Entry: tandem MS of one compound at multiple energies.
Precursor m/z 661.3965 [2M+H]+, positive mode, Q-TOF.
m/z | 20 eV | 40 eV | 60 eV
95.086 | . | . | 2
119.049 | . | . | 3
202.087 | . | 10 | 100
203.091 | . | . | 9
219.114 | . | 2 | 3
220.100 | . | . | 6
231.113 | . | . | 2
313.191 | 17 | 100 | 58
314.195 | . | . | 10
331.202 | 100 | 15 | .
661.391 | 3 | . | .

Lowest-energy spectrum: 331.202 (C19H27N2O3+) on top. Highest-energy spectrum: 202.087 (C12H12NO2+) on top.
FRAGMENTS	331.202 C19H27N2O3+, 313.191 C19H25N2O2+, 202.087 C12H12NO2+
FORMULA	C19H26N2O3
SMILES	CC1(O)CCCN(C(=O)c2cccc(CN3CCCC3=O)c2)CC1
